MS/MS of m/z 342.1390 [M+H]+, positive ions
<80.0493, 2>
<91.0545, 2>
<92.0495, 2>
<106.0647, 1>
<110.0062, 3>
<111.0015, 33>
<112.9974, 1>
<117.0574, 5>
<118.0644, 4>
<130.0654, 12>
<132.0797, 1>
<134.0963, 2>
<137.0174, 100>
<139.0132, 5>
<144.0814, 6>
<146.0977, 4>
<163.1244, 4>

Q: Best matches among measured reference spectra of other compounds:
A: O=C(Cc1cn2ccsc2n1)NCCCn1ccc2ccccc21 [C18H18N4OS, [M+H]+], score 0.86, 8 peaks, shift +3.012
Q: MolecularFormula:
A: C17H19N5OS
Q: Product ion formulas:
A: 163.1244 C10H15N2+; 146.0977 C10H12N+; 144.0814 C10H10N+; 137.0174 C6H5N2S+; 130.0654 C9H8N+; 118.0644 C8H8N+; 117.0574 C8H7N+
Q: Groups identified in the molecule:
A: urea, pyridine, piperidine, imidazole, thiazole
Q: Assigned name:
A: N-({imidazo[2,1-b][1,3]thiazol-6-yl}methyl)-4-(pyridin-4-yl)piperidine-1-carboxamide
Q: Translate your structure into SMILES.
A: c1c(CNC(=O)N2CCC(c3ccncc3)CC2)nc2sccn12
Q: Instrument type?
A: Bruker timsTOF Pro 2
Q: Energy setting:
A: 60 eV
Q: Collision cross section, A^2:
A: 186.4
